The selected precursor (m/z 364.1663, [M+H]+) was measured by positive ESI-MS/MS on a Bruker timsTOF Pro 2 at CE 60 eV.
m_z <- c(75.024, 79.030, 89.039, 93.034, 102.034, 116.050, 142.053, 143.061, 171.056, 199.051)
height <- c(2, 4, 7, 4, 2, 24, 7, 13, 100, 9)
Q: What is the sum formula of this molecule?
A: C21H21N3O3
Q: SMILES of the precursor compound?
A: CC(C)(C)c1ccc(O)c(NC(=O)c2cccc(Oc3cnccn3)c2)c1
